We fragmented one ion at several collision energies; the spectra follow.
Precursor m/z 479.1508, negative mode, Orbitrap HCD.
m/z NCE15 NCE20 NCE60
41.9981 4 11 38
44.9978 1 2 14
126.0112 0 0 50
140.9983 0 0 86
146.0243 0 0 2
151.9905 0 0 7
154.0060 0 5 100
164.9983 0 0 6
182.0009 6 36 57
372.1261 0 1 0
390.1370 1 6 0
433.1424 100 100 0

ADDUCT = [M+HCOO]-
FRAGMENTS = 41.9981 CNO-
FORMULA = C21H24ClFN4O3
CLASS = N-phenylureas
SMILES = CC1CN(Cc2ccc(F)cc2)CCN1C(=O)COc1ccc(Cl)cc1NC(N)=O
